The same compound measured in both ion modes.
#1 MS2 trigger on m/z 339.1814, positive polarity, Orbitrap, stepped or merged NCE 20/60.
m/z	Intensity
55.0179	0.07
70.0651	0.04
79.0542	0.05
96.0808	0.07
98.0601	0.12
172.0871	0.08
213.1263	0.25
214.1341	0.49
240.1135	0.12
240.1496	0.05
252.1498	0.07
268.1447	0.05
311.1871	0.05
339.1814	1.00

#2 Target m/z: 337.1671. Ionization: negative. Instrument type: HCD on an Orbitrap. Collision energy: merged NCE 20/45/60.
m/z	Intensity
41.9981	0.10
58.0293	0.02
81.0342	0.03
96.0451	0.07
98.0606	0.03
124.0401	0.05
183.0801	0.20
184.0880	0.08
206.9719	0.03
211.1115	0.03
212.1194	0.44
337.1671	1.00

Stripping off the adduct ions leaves 338.1741 from 339.1814 as [M+H]+, 338.1744 from 337.1671 as [M-H]-.
Formula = C19H22N4O2
Fragments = from the [M-H]- precursor, 212.1194 C13H14N3-, 184.0880 C11H10N3-, 183.0801 C11H9N3-, 96.0451 C5H6NO-, 41.9981 CNO-
Smiles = O=C1CCCC(C(=O)Nc2ccc(-c3ncc4n3CCCC4)cc2)N1
